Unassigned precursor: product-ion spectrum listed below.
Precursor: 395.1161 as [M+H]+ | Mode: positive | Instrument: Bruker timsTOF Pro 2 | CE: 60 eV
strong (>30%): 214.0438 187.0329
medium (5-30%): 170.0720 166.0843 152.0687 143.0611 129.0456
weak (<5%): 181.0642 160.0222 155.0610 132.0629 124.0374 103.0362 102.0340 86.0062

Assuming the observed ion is [M+H]+, M is 395.1161 - 1.0073 = 394.1088 Da.
Tolerance 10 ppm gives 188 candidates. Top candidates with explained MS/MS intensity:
C17H16F2N4O5 -0.1 ppm, 100%
C14H19N8O2PS -0.3 ppm, 100%
C18H20F2N4S2 -2.3 ppm, 100%
C18H17F3N4OS +3.3 ppm, 100%
Explained-intensity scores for C18H17F3N4OS and C17H16F2N4O5 are indistinguishable; the molecular formula is C18H17F3N4OS (+3.3 ppm, RDBE 11).
Fragment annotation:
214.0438 C11H8N3S+, loss of C7H10F3NO
166.0843 C7H11F3N+, loss of C11H7N3OS
152.0687 C6H9F3N+, loss of C12H9N3OS
124.0374 C4H5F3N+, loss of C14H13N3OS
Likely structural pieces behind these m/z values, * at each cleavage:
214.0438 *Cn1c(-c2cscn2)nc2ccccc21
152.0687 *N1CCCC(C(F)(F)F)C1
The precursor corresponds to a C18H17F3N4OS species with structure c1scnc1-c1nc2ccccc2n1CC(=O)N1CCCC(C(F)(F)F)C1.
